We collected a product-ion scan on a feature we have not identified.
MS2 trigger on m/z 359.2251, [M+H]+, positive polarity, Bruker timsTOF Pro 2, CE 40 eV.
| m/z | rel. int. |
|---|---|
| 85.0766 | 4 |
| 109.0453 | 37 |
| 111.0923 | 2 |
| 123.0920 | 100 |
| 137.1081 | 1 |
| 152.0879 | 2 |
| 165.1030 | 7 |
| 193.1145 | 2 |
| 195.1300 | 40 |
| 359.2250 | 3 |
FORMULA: C20H27FN4O
SMILES: Cc1nn(C)c(C)c1CCC(=O)N1CCN(Cc2ccccc2F)CC1
